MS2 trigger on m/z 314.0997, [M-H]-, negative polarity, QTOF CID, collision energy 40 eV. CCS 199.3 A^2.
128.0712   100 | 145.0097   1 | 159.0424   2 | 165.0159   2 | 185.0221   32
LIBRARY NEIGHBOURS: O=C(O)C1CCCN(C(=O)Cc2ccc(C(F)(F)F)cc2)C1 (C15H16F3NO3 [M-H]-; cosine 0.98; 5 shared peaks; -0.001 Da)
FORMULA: C15H16F3NO3
FRAGMENTS: 185.0221 C9H4F3O-; 128.0712 C6H10NO2-
SMILES: O=C(O)C1CCN(C(=O)Cc2ccc(C(F)(F)F)cc2)CC1
